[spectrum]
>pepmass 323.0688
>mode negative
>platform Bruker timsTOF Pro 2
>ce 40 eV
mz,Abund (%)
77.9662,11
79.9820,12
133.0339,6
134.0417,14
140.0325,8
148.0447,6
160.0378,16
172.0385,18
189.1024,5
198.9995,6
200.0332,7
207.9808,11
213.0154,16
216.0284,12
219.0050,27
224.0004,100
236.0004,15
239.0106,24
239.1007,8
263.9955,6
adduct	[M-H]-
neutral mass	324.0755
fragments	239.0106 C7H6F3N2O2S-; 224.0004 C7H5F3NO2S-; 219.0050 C7H5F2N2O2S-
formula	C12H15F3N2O3S
rdbe	5
groups	alcohol; aniline nitrogen; sulfonamide; benzene ring; trifluoromethyl
smiles	NS(=O)(=O)c1ccc(NCC2(O)CCC2)c(C(F)(F)F)c1
